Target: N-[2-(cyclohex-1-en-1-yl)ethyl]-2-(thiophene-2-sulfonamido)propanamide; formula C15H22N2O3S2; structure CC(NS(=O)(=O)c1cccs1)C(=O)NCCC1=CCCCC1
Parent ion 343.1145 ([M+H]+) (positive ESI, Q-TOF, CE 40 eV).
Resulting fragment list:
strong (>30%): 146.9576 [C4H3O2S2+] 189.9998 [C6H8NO2S2+]
medium (5-30%): 109.1018 [C8H13+] 67.0548 [C5H7+] 148.9536 191.9961
weak (<5%): 98.9902 81.0703 [C6H9+]
CCS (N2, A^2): 177.5
